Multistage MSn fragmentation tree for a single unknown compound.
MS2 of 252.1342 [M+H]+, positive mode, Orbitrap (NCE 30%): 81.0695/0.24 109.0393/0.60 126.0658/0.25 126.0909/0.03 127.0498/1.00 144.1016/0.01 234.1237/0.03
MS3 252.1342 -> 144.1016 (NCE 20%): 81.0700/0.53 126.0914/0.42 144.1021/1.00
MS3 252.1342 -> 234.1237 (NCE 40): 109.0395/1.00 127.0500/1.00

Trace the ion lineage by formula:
C12H18N3O3+ -(C5H4N2O)-> C7H14NO2+
C12H18N3O3+ -(H2O)-> C12H16N3O2+
FORMULA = C12H17N3O3
SMILES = Cc1cc(C(=O)NC2CCC(C(=O)O)CC2)n[nH]1
